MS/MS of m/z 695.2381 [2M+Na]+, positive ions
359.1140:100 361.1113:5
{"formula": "C17H21ClN2O3", "instrument": "Bruker timsTOF Pro 2", "collision_energy": "40 eV", "ccs": "247.5"}
